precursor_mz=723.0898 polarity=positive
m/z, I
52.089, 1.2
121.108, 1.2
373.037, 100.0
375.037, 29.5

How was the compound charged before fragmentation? [2M+Na]+
Monoisotopic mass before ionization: 350.0492
Candidate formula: C16H15ClN2O3S
Instrument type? Bruker timsTOF Pro 2
Collision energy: 20 eV
Collision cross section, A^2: 236.3
